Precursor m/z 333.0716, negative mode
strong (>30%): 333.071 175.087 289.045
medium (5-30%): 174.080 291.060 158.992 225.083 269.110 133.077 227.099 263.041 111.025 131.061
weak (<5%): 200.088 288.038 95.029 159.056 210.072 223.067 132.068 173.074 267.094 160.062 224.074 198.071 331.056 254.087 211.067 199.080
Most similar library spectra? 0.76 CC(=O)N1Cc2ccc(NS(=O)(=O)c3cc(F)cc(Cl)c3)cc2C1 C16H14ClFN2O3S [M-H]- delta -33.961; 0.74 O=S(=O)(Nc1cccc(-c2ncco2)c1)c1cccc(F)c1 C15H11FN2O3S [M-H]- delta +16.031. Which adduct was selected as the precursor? [M-H]-. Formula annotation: C16H15FN2O3S. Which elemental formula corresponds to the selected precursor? C16H14FN2O3S-. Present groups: amide; aniline nitrogen; sulfonamide; benzene ring; aryl fluoride. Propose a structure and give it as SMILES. CC(=O)N1Cc2ccc(NS(=O)(=O)c3ccc(F)cc3)cc2C1. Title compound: N-(2-acetyl-2,3-dihydro-1H-isoindol-5-yl)-4-fluorobenzene-1-sulfonamide. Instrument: Bruker timsTOF Pro 2. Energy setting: 40 eV. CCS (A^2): 188.8.
